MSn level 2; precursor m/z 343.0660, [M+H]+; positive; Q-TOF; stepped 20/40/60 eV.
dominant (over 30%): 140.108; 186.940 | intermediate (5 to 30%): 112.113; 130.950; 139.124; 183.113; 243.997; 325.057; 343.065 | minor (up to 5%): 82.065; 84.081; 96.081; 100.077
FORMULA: C14H19BrN2O3
RDBE: 6
NAME: 5-bromo-4-methyl-N-[2-(2-oxopiperidin-1-yl)propyl]furan-2-carboxamide
SMILES: Cc1cc(C(=O)NCC(C)N2CCCCC2=O)oc1Br
